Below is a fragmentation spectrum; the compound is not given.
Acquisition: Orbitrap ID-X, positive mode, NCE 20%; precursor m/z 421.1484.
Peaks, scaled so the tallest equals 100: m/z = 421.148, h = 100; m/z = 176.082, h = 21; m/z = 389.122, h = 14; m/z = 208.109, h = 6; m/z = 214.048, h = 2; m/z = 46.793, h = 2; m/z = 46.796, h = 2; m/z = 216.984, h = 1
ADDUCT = [M+H]+
FORMULA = C20H19F3N4O3
SMILES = COCCN(C)c1ccc(NC(=O)c2nc(-c3ccccc3)oc2C(F)(F)F)cn1
NAME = DGAT1-IN-3
